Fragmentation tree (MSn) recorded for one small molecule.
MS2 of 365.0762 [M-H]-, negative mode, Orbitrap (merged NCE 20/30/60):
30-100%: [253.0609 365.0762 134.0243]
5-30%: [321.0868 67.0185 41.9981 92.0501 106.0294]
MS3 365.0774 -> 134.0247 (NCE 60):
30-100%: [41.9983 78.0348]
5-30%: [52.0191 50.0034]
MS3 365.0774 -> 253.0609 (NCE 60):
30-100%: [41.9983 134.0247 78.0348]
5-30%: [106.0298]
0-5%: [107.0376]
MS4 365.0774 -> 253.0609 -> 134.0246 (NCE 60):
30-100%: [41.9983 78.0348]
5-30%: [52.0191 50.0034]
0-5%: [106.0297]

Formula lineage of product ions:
C19H13N2O6- -(C12H9NO4)-> C7H4NO2-
C19H13N2O6- -(C5H4O3)-> C14H9N2O3- -(C7H5NO)-> C7H4NO2-
Q: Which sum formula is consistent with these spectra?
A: C19H14N2O6
Q: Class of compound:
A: Anilides
Q: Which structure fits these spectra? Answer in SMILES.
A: O=C(Nc1ccc(O)c(C(=O)O)c1)c1cccc(NC(=O)c2ccco2)c1
